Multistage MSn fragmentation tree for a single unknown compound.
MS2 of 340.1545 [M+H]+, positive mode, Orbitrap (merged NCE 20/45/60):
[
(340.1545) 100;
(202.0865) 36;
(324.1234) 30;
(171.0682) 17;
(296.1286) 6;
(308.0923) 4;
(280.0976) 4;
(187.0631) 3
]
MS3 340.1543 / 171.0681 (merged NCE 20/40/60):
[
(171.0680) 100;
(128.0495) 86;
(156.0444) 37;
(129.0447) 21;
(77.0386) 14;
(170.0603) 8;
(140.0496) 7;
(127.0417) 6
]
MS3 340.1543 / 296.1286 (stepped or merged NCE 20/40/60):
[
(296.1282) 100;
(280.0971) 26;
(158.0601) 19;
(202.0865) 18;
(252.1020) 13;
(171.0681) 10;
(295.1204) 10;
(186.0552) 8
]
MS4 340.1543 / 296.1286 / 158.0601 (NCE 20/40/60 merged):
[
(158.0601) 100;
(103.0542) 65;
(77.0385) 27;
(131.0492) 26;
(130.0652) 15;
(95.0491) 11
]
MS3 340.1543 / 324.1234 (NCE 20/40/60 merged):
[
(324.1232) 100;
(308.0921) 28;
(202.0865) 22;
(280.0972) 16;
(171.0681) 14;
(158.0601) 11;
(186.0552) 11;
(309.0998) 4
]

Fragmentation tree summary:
C20H22NO4+, minus C9H13O3 gives C11H9NO+
C20H22NO4+, minus C2H4O gives C18H18NO3+, minus C8H10O2 gives C10H8NO+
C20H22NO4+, minus CH4 gives C19H18NO4+
Which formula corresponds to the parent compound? C20H21NO4. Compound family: Isoquinolines and derivatives / Benzylisoquinolines. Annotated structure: COc1ccc(Cc2nccc3cc(OC)c(OC)cc23)cc1OC. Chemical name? papaverine.
